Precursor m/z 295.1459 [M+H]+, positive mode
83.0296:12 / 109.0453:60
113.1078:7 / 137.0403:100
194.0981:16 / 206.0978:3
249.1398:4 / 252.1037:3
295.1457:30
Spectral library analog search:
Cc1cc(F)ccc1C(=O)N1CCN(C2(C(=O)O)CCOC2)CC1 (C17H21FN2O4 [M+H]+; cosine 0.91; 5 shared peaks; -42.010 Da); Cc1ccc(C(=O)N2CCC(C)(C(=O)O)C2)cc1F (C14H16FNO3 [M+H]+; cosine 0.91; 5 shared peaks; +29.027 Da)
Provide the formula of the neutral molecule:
C15H19FN2O3
Which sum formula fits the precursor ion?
C15H20FN2O3+
Formula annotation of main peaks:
249.1398 C14H18FN2O+, 194.0981 C11H13FNO+, 137.0403 C8H6FO+, 113.1078 C6H13N2+, 109.0453 C7H6F+
Identify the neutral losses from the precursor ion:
CH2O2 (formic acid (or H2O + CO)) to 249.1398
Key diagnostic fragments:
109.0453 = fluorobenzyl
In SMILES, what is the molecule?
Cc1cc(C(=O)N2CCCN(CC(=O)O)CC2)ccc1F
Instrument:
Bruker timsTOF Pro 2
Energy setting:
20/40/60 eV combined
CCS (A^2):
168.1
